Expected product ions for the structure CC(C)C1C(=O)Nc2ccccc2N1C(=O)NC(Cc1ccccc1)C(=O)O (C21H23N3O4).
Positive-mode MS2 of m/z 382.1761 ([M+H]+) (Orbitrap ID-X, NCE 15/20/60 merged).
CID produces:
m/z | Int.
---: | ---:
234.091 | 100.0
163.123 | 72.1
336.171 | 61.6
91.054 | 56.3
119.060 | 55.0
217.097 | 36.4
133.040 | 32.4
147.055 | 31.9
382.177 | 30.7
108.068 | 28.3
107.060 | 27.2
135.055 | 26.6
354.181 | 26.6
189.102 | 24.4
244.108 | 22.7
120.081 | 16.8
